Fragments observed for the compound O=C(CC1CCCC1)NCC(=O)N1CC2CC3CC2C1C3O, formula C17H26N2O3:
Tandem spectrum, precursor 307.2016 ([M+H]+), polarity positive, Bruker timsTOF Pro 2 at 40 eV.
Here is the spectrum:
         Ion m/z    Abundance [%]       Annotation
==================================================
          68.049                6           C4H6N+
          83.086               37           C6H11+
         109.077                4          C6H9N2+
         111.081                9          C7H11O+
         122.097               99          C8H12N+
         138.092               13         C8H12NO+
         140.107              100         C8H14NO+
         152.106                5         C9H14NO+
         166.098                8
         179.117               27       C10H15N2O+
         180.103                5       C10H14NO2+
         197.129               86      C10H17N2O2+
CCS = 177.9
